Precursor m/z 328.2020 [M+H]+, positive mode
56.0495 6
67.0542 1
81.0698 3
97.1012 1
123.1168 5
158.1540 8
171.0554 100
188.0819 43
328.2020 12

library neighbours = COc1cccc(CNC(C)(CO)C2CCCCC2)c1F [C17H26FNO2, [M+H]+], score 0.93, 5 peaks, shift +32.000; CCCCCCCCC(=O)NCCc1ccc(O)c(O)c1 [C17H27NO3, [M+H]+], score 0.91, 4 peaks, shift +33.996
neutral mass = 327.1947
candidate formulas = C19H25N3O2 (+0.1 ppm), C9H23F2N9O2 (+1.4 ppm), C11H29N5O4S (+2.1 ppm); 14 CHNOPSFCl formulas within 5 ppm
formula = C19H25N3O2
fragments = 188.0819 C10H10N3O+, 171.0554 C10H7N2O+, 158.1540 C9H20NO+
rdbe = 9
groups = amide, benzene ring, pyrazole
smiles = CC(C)CC1CC(NC(=O)c2cn[nH]c2-c2ccccc2)CCO1
instrument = Orbitrap ID-X
collision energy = NCE 20%
